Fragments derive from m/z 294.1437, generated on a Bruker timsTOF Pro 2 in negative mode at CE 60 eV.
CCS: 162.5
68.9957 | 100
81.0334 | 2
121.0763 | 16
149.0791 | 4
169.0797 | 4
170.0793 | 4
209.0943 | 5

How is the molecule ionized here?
[M-H]-
Exact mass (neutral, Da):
295.1508
Formula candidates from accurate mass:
C12H20F3N3O2 (+0.7 ppm), C18H18FN3 (+8.5 ppm), C14H27ClFNS (-9.1 ppm); 19 CHNOPSFCl formulas within 10 ppm
Elemental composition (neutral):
C12H20F3N3O2
RDB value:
3
What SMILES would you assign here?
CC(C)NC(=O)N1CCCC(C(=O)NCC(F)(F)F)C1
Compound:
N1-(propan-2-yl)-N3-(2,2,2-trifluoroethyl)piperidine-1,3-dicarboxamide
